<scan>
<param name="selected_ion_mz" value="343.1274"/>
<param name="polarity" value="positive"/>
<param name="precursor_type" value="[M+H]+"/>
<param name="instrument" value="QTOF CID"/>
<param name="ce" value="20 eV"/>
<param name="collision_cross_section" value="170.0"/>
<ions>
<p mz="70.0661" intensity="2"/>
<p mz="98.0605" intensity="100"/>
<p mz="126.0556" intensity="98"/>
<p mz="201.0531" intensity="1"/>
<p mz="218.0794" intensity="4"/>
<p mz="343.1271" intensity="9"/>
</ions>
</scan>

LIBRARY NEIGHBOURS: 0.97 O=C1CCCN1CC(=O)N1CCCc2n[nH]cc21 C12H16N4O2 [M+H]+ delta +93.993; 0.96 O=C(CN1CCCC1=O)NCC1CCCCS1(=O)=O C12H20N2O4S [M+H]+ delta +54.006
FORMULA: C16H17F3N2O3
FRAGMENTS: 218.0794 C10H11F3NO+, 98.0605 C5H8NO+
DIAGNOSTIC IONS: 70.0661 = pyrrolinium (proline/pyrrolidine immonium)
GROUPS: amide; lactam; benzene ring; trifluoromethyl
SMILES: O=C(CN1CCCC1=O)NC1(c2cccc(OC(F)(F)F)c2)CC1
